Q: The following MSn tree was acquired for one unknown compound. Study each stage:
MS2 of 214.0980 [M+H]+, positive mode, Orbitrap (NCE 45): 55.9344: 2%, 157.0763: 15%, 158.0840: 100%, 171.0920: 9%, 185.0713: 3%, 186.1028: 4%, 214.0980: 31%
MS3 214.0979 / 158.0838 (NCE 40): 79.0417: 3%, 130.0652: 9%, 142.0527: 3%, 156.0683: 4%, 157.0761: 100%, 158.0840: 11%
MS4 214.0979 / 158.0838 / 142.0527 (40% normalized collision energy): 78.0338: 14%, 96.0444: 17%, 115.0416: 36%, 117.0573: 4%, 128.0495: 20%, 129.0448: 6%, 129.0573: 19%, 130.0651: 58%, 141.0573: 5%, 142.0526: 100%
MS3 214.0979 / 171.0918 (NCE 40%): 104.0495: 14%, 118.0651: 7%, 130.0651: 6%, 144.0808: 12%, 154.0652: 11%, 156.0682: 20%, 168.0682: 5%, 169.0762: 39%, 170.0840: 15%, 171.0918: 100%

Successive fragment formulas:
C12H12N3O+, minus C2H2NO gives C10H10N2+, minus CH4 gives C9H6N2+
C12H12N3O+, minus CHNO gives C11H11N2+
Which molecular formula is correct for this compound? C12H11N3O. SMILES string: C1CNC(=O)c2cc(-c3ccncc3)[nH]c21.
